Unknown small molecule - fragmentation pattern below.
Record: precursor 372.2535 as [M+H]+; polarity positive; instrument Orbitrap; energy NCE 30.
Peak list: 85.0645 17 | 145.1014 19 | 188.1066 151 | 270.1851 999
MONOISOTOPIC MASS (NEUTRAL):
371.2460
Report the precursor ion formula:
C23H34NO3+
Fragment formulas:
270.1851 C18H24NO+, 188.1066 C12H14NO+
m/z 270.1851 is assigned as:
C18H24NO+
Formula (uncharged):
C23H33NO3
Output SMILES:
O=C(C1CCC(OCC2CCCO2)CC1)N1CCC(c2ccccc2)CC1
